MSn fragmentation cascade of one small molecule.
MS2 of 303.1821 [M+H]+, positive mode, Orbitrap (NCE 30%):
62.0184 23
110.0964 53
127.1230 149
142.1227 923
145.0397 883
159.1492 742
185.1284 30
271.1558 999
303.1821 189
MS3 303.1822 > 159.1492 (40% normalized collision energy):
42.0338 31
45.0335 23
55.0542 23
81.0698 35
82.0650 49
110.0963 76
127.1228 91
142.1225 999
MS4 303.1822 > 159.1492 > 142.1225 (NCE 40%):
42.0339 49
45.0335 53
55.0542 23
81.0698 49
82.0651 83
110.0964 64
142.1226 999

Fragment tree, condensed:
C16H23N4O2+ -(C8H4N2O)-> C8H19N2O+ -(H3N)-> C8H16NO+
1. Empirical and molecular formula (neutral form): C16H22N4O2
2. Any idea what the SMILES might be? COCC1(CNC(=O)c2c[nH]c3ncccc23)CCNCC1
